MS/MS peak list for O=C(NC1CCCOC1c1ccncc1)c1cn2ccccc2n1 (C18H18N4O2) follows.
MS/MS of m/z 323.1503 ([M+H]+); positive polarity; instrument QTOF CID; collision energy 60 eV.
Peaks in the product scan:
134.0610:100[C8H8NO+] 106.0659:21[C7H8N+] 145.0403:8[C8H5N2O+] 162.0919:7[C10H12NO+] 117.0454:5[C7H5N2+] 80.0495:5[C5H6N+] 79.0419:2[C5H5N+]
CCS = 179.4
